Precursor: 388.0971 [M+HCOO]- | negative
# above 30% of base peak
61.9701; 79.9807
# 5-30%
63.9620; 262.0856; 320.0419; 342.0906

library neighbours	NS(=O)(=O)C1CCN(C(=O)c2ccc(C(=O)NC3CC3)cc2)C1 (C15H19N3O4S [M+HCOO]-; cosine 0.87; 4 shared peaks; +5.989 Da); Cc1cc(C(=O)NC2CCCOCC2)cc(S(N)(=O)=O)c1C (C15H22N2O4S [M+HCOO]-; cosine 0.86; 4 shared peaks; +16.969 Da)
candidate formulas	C17H17N3O3S (-0.5 ppm), C15H19FNO5P (+1.2 ppm), C15H11F2N7O (-1.2 ppm); 39 CHNOPSFCl formulas within 5 ppm
formula	C17H17N3O3S
fragments	342.0906 C17H16N3O3S-, 79.9807 H2NO2S-, 63.9620 O2S-, 61.9701 NOS-
name	Enpp-1-IN-1
smiles	COc1ccc2c(-c3ccc(CNS(N)(=O)=O)cc3)ccnc2c1
instrument	Orbitrap ID-X
collision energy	merged NCE 20/30/60
